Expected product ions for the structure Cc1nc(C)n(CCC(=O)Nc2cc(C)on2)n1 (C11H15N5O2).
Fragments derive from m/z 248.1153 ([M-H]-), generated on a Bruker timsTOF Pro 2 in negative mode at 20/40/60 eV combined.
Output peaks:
96.0573 100 C4H6N3-
97.0411 51 C4H5N2O-
151.0528 8 C7H7N2O2-
110.0235 3 C5H4NO2-
Ion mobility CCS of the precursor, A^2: 163.0
